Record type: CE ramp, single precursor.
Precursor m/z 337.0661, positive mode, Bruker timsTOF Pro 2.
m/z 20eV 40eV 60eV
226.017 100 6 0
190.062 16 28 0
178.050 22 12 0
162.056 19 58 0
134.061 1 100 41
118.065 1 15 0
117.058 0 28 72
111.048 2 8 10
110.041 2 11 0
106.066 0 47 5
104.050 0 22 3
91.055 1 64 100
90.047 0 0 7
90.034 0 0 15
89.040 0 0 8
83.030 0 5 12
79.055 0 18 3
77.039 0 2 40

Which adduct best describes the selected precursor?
[M+H]+
Write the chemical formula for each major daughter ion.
226.017 C9H8NO4S+, 118.065 C8H8N+, 110.041 C6H5FN+, 90.034 C6H4N+, 79.055 C6H7+
Best-fit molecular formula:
C15H13FN2O4S
Any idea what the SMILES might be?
O=C1OCCN1c1ccc(S(=O)(=O)Nc2ccccc2F)cc1
